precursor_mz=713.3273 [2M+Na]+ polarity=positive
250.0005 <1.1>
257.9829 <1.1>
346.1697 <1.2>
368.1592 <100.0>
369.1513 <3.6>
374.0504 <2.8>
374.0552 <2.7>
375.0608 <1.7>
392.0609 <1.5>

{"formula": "C18H23N3O4", "instrument": "Bruker timsTOF Pro 2", "collision_energy": "60 eV", "ccs": "259.8"}
